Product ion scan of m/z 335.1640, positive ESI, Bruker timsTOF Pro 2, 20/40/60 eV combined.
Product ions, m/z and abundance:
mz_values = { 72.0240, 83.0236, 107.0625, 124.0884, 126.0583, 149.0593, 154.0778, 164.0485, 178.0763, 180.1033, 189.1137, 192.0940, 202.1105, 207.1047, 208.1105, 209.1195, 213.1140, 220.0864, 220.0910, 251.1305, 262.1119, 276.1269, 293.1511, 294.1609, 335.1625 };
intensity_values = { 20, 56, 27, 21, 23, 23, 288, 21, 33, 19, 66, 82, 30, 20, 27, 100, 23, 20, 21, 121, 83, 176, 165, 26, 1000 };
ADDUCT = [M+H]+
FORMULA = C15H19FN6O2
SMILES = CCc1ncnc(N2CCC(NC(C)=O)(c3nc(C)no3)C2)c1F
